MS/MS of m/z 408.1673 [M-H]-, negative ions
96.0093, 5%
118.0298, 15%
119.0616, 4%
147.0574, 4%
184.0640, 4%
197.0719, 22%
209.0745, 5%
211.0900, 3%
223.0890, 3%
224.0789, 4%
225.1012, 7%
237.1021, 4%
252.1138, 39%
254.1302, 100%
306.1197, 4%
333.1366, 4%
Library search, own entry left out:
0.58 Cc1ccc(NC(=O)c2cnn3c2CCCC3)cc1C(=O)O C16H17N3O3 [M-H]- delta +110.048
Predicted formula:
C21H23N5O4
Sum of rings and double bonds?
13
Moieties:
amide; imide; methoxy; urea; benzene ring; piperidine; pyrimidine
Q: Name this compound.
(5S)-5-(2-{4-[4-(2-methoxyphenyl)pyrimidin-2-yl]piperidin-1-yl}-2-oxoethyl)imidazolidine-2,4-dione
Enter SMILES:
COc1ccccc1-c1ccnc(C2CCN(C(=O)CC3NC(=O)NC3=O)CC2)n1
Instrument:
Bruker timsTOF Pro 2
Which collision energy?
60 eV
Collision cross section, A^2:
197.8
